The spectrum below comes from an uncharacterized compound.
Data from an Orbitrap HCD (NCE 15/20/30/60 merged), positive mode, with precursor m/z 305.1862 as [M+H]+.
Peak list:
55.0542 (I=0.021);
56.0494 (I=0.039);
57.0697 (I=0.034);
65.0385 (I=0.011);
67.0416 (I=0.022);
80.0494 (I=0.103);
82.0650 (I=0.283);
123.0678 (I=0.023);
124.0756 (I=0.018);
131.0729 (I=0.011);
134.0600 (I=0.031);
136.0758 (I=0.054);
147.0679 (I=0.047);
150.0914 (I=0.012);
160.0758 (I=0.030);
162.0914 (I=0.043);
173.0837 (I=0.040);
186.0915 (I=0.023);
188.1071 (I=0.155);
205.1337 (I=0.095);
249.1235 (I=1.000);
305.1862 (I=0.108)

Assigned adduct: [M+H]+. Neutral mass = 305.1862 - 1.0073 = 304.1789 Da.
Candidates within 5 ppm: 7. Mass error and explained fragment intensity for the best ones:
C17H24N2O3 +0.8 ppm, 100%
C15H26F2N2S +1.5 ppm, 72%
C11H25N6O2P +4.2 ppm, 44%
m/z 188.1071 cannot arise from C15H26F2N2S, but from C17H24N2O3 it is readily C12H14NO+.
Since C17H24N2O3 explains more fragment intensity than any rival, it was chosen (+0.8 ppm, RDBE 7).
Fragment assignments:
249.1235 C13H17N2O3+, loss of butene (C4H8)
205.1337 C12H17N2O+, loss of a Boc group, as isobutene + CO2 (C5H8O2)
188.1071 C12H14NO+, loss of C5H11NO2
147.0679 C9H9NO+, loss of C8H16NO2
136.0758 C8H10NO+, loss of C9H15NO2
82.0650 C5H8N+, loss of C12H17NO3
80.0494 C5H6N+, loss of C12H19NO3
Here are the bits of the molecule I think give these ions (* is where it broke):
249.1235 *OC(=O)N1CC2CC1CN2c1cccc(OC)c1
205.1337 *N1CC2CC1CN2c1cccc(OC)c1
188.1071 *CC1CC(*)CN1c1cccc(OC)c1
136.0758 *CN(*)c1cccc(OC)c1
Output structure COc1cccc(N2CC3CC2CN3C(=O)OC(C)(C)C)c1, formula C17H24N2O3.
